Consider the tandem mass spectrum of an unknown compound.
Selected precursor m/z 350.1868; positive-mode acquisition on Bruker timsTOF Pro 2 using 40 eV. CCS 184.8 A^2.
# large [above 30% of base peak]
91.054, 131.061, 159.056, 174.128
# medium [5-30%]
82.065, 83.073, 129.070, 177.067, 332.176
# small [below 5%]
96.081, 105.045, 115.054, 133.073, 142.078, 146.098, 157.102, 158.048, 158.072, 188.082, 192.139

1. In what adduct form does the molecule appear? [M+H]+
2. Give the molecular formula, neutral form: C21H23N3O2
3. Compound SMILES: C1(CO)(Cc2ccccc2)CCCN1C(=O)Cc1cn2ccccc2n1
4. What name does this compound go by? 1-[2-benzyl-2-(hydroxymethyl)pyrrolidin-1-yl]-2-{imidazo[1,2-a]pyridin-2-yl}ethan-1-one
